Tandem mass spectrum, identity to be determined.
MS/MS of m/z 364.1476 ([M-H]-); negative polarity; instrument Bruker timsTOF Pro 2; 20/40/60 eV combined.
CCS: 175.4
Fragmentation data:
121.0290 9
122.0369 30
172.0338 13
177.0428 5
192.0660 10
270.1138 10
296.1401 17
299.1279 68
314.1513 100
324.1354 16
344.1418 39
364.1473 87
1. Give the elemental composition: C18H21F2N3O3
2. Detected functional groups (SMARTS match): amide, methoxy, benzene ring, pyrazole
3. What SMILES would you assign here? COc1ccc(CCNC(=O)C2CCCc3[nH]ncc32)cc1OC(F)F
